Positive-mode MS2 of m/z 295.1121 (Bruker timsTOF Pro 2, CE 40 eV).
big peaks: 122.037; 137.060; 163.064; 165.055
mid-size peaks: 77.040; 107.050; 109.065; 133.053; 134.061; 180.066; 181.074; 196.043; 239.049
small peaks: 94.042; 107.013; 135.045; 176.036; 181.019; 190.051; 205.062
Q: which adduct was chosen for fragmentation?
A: [M+H]+
Q: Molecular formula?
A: C14H18N2O3S
Q: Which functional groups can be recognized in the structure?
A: methoxy; thioether; benzene ring
Q: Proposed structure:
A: CCC(C)Sc1nnc(-c2cc(OC)cc(OC)c2)o1
